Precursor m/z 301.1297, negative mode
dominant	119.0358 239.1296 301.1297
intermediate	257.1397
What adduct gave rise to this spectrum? [M-H]-. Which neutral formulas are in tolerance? C11H22F3N2O2P (-0.4 ppm), C15H21ClF2N2 (+2.8 ppm), C15H18N4O3 (-3.0 ppm), C9H23ClN4O5 (+4.2 ppm); 17 CHNOPSFCl formulas within 5 ppm. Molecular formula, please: C15H18N4O3. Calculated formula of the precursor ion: C15H17N4O3-. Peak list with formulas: 257.1397 C14H17N4O-; 239.1296 C14H15N4-; 119.0358 C5H3N4-. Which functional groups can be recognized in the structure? carboxylic acid; nitrile; piperidine; pyrimidine. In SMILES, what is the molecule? N#Cc1cncnc1N1CCC(C2CCC(C(=O)O)O2)CC1. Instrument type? Orbitrap ID-X. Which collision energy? NCE 30%.
